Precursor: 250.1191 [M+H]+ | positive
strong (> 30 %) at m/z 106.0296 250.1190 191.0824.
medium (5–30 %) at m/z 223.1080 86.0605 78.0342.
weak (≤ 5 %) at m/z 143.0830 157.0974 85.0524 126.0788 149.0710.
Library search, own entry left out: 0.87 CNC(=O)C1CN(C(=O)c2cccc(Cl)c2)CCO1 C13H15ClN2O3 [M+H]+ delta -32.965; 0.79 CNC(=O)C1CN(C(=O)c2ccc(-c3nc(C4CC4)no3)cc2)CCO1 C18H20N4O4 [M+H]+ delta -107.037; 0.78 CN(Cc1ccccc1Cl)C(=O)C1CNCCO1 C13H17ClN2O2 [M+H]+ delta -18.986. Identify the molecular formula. C12H15N3O3. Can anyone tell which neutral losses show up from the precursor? CHN (hydrogen cyanide) to 223.1080. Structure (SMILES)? CNC(=O)C1CN(Cc2ccc(C#N)o2)CCO1. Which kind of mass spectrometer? Bruker timsTOF Pro 2. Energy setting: 20 eV. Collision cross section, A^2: 157.4.
